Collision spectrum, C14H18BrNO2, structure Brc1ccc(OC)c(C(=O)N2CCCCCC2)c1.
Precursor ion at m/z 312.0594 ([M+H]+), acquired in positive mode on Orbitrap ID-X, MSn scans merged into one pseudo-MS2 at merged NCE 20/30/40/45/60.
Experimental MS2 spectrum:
minor [≤ 5 %]: 94.0412 [C6H6O+],197.9310 [C7H3BrO2+]
intermediate [5–30 %]: 63.0228,75.0228 [C6H3+],76.0306 [C6H4+],78.0463 [C6H6+],81.0334 [C5H5O+],172.9596 [C6H6BrO+],312.0595 [C14H19BrNO2+]
dominant [> 30 %]: 169.9361 [C6H3BrO+],212.9546 [C8H6BrO2+]
